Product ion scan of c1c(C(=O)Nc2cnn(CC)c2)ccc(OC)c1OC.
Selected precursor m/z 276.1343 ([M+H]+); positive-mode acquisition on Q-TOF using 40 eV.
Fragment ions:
m/z: 165.055 137.060 122.037 77.039 124.053 109.066 94.042 79.055
I(rel): 100 38 18 17 10 10 6 5
ion: [C9H9O3+] [C8H9O2+] [C5H4N3O+] [C6H5+] [C5H6N3O+] [C7H9O+] [C4H4N3+] [C6H7+]
Ion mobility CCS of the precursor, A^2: 173.1
